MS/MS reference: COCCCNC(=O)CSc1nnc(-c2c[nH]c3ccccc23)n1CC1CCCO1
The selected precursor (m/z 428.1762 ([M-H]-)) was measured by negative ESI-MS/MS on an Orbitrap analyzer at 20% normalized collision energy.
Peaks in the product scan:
- >30%: 267.1250 [C15H15N4O-],298.0894,428.1765 [C21H26N5O3S-]
- 5-30%: 141.0462,150.0671 [C7H8N3O-],339.0935 [C17H15N4O2S-]
